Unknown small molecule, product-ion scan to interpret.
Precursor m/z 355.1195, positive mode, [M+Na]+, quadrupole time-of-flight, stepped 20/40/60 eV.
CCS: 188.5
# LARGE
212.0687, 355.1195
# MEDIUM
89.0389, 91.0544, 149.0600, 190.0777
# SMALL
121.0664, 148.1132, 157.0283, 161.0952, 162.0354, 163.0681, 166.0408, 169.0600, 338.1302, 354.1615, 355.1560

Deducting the [M+Na]+ adduct from the precursor gives 355.1195 - 22.9892 = 332.1303 Da.
Taking C16H20N4O2S from the 63 candidates at 10 ppm (-1.3 ppm error, RDBE 9).
Given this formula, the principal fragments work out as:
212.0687 C11H11NNaO2+, loss of C5H9N3S
148.1132 C10H14N+, loss of C6H6N3NaO2S
91.0544 C7H7+, loss of C9H13N4NaO2S; benzyl/tropylium
89.0389 C7H5+, loss of C9H15N4NaO2S
Structural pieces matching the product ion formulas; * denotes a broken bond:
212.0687 *C(=O)C(NC(=O)CC)c1ccccc1
91.0544 *C(*)c1ccccc1
89.0389 *C(*)c1ccccc1
With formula C16H20N4O2S, the structure that explains the spectrum is CCC(=O)NC(C(=O)Nc1nnc(C(C)C)s1)c1ccccc1.
